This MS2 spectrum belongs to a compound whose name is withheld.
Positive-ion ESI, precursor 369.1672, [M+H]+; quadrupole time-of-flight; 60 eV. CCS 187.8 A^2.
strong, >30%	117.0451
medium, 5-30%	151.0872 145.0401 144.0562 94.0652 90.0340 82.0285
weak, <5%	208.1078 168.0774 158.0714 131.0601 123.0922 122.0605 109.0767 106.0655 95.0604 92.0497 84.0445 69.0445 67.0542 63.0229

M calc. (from [M+H]+): 369.1672 - 1.0073 = 368.1599 Da
Taking C18H20N6O3 from the 80 candidates at 10 ppm (+0.6 ppm error, RDBE 12).
With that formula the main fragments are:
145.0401 C8H5N2O+, loss of C10H16N4O2
144.0562 C8H6N3+, loss of C10H15N3O3
117.0451 C7H5N2+, loss of C11H16N4O3
82.0285 C4H4NO+, loss of C14H17N5O2
Product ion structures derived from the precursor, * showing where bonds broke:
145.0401 *C(=O)c1cc2cccn2cn1
117.0451 *c1cc2cccn2cn1
Final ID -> Cn1c(N2CCC(NC(=O)c3cc4cccn4cn3)C2)cc(=O)n(C)c1=O | C18H20N6O3
